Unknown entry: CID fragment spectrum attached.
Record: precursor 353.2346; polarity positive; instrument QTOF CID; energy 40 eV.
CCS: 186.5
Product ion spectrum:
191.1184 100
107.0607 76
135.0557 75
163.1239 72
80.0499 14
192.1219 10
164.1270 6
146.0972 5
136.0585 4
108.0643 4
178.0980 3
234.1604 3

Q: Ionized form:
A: [M+H]+
Q: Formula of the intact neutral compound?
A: C21H28N4O
Q: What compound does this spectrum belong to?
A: 4-[5-cyclopropyl-1-(2-methylpropyl)-1H-pyrazole-4-carbonyl]-1-methyl-2,3,4,5-tetrahydro-1H-1,4-benzodiazepine
Q: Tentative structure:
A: C(C(C)C)n1ncc(C(=O)N2CCN(C)c3ccccc3C2)c1C1CC1
